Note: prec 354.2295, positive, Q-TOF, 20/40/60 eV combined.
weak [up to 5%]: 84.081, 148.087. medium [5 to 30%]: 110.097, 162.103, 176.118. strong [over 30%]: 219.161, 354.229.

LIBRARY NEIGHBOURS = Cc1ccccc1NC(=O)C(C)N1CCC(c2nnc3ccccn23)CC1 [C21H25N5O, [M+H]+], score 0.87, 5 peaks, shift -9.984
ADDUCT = [M+H]+
NEUTRAL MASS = 353.2216
FORMULA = C20H27N5O
FRAGMENTS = 219.161 C12H19N4+, 176.118 C10H14N3+, 162.103 C9H12N3+, 110.097 C7H12N+
DIAGNOSTIC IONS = 84.081 = tetrahydropyridinium (piperidine type)
GROUPS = amide, tertiary amine, benzene ring, piperidine
SMILES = CC(C(=O)N(C)c1ccccc1)N1CCC(c2n[nH]c(C3CC3)n2)CC1
